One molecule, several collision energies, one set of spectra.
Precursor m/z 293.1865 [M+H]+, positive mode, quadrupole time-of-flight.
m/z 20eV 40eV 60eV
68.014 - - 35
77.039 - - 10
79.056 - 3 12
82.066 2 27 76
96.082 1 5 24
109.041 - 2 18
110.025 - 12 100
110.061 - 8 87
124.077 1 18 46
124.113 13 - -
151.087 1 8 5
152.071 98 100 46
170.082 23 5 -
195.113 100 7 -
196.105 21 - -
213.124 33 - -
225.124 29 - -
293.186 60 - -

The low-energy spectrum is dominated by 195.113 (C10H15N2O2+), the high-energy spectrum by 110.025 (C5H4NO2+).
{"fragments": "225.124 C11H17N2O3+; 213.124 C10H17N2O3+; 195.113 C10H15N2O2+; 152.071 C8H10NO2+; 124.113 C8H14N+; 124.077 C7H10NO+; 110.061 C6H8NO+; 110.025 C5H4NO2+", "formula": "C16H24N2O3", "name": "2-cyclobutyl-4-[5-methyl-2-(propan-2-yl)-1,3-oxazole-4-carbonyl]morpholine", "smiles": "Cc1oc(C(C)C)nc1C(=O)N1CCOC(C2CCC2)C1"}
